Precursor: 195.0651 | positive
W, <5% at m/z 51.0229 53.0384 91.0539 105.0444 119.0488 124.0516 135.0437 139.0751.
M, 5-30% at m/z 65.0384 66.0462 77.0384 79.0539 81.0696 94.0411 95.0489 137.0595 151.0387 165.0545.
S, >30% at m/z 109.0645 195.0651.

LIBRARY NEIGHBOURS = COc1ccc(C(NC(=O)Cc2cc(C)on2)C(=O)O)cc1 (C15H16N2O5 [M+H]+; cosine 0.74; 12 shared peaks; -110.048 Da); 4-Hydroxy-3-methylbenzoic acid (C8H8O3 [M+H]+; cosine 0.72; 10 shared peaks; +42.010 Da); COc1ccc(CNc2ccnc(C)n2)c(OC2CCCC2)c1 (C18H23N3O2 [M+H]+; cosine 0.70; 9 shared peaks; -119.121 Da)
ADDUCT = [M+H]+
FORMULA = C10H10O4
DIAGNOSTIC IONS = 135.0437 = methylenedioxybenzyl or methoxybenzoyl, 91.0539 = benzyl/tropylium, 77.0384 = phenyl
CLASS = Organoheterocyclic compounds / Isocoumarans
NP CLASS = Polyketides > Cyclic polyketides
GROUPS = lactone, methoxy, benzene ring
NAME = 5,7-Dimethoxyphthalide
SMILES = COc1cc2c(c(OC)c1)C(=O)OC2
REPORTED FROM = Helichrysum italicum
INSTRUMENT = Orbitrap ID-X, MSn scans merged into one pseudo-MS2
COLLISION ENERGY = stepped or merged NCE 20/40/45/60
